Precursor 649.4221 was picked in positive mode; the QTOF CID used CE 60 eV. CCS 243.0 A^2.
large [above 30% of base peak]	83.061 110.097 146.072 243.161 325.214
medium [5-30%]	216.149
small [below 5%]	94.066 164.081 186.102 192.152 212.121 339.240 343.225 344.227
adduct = [2M+H]+
formula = C18H24N6
smiles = c1(C2C(CN(C)c3ccnc(C#N)c3)CCCN2C)cncn1C
